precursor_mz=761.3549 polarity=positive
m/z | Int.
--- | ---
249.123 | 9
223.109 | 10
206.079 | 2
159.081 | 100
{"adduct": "[2M+H]+", "formula": "C22H24N2O4", "precursor_ion": "C44H49N4O8+", "groups": "amide, benzene ring, furan", "smiles": "CNC(=O)COc1cccc(CC(=O)NC(C)c2oc3ccccc3c2C)c1", "name": "N-methyl-2-[3-({[(1S)-1-(3-methyl-1-benzofuran-2-yl)ethyl]carbamoyl}methyl)phenoxy]acetamide", "instrument": "Bruker timsTOF Pro 2", "collision_energy": "40 eV", "ccs": "257.8"}
